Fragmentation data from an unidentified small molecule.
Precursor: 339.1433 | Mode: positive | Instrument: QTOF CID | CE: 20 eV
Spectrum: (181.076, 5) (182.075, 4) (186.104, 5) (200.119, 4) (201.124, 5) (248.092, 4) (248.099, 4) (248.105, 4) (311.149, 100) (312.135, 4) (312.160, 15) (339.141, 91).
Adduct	[M+H]+
Formula	C16H17F3N4O
Smiles	C(N1CCN(Cc2nc(C)c3ccccc3n2)CC1=O)C(F)(F)F
